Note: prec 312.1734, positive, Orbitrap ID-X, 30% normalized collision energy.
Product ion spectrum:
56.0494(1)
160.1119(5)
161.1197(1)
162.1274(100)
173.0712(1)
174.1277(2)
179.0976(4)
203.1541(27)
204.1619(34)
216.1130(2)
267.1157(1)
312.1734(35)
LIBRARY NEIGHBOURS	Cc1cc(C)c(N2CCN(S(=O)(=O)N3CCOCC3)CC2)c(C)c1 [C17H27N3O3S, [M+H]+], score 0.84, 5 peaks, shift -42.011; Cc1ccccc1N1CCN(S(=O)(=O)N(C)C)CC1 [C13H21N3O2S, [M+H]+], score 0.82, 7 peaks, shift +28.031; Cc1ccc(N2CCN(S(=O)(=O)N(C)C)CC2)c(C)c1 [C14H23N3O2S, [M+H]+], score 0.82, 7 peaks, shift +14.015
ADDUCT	[M+H]+
FORMULA	C15H25N3O2S
FRAGMENTS	204.1619 C13H20N2+, 203.1541 C13H19N2+, 162.1274 C11H16N+
SMILES	C1CN(c2c(C)cc(C)cc2C)CCN1S(=O)(=O)N(C)C
NAME	4-mesityl-N,N-dimethyl-1-piperazinesulfonamide
